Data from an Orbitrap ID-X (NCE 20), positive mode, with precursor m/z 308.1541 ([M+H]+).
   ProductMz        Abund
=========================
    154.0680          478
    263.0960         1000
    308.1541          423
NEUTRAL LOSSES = C2H7N (dimethylamine or ethylamine) to 263.0960
FORMULA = C14H21N5OS
GROUPS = amide, pyrazole, thiazole
SMILES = CN(C)C(=O)c1cn[nH]c1NCc1ncc(C(C)(C)C)s1
